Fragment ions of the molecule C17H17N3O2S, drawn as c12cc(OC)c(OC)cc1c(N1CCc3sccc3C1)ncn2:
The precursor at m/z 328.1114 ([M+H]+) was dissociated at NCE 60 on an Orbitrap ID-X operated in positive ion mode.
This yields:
77.0382 4
98.0961 3
105.0331 4
123.0259 4
173.0580 3
174.0423 3
174.0662 18
187.0741 4
199.9788 12
200.9739 3
202.0612 27
203.0689 31
218.0927 100
